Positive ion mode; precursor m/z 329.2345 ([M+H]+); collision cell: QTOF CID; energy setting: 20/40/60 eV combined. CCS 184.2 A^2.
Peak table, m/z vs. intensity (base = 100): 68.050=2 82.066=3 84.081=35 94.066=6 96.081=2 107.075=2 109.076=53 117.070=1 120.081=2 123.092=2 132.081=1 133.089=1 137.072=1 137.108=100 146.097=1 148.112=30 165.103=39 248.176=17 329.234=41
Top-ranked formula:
C19H28N4O
Common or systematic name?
2-(1-ethyl-3,5-dimethyl-1H-pyrazol-4-yl)-1-[2-(1-methyl-1H-pyrrol-2-yl)piperidin-1-yl]ethan-1-one
Assigned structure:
CCn1nc(C)c(CC(=O)N2CCCCC2c2cccn2C)c1C
